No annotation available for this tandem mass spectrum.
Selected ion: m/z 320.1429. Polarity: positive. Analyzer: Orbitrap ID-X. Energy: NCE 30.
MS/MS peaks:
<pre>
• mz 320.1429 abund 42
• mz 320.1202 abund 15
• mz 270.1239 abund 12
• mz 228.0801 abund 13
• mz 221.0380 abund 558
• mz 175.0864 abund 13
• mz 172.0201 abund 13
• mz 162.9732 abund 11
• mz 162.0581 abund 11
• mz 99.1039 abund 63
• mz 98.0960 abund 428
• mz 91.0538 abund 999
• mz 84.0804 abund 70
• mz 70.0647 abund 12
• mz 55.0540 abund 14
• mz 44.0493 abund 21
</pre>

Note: [M+H]+ assumed; M = 320.1429 - 1.0073 = 319.1356 Da.
Taking C16H21N3O2S from the 21 candidates at 5 ppm (+0.6 ppm error, RDBE 8).
Proposed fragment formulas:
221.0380 C10H9N2O2S+, loss of C6H13N
99.1039 C6H13N+, loss of C10H9N2O2S
98.0960 C6H12N+, loss of C10H10N2O2S
91.0538 C7H7+, loss of C9H15N3O2S; benzyl/tropylium
84.0804 C5H10N+, loss of C11H12N2O2S; tetrahydropyridinium (piperidine type)
Fragment-to-structure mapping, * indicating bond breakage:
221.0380 *S(=O)(=O)c1cnn(Cc2ccccc2)c1
99.1039 *N1CCCC(C)C1
98.0960 *N1CCCC(C)C1
91.0538 *Cc1ccccc1
Conclusion: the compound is CC1CCCN(S(=O)(=O)c2cnn(Cc3ccccc3)c2)C1, formula C16H21N3O2S.
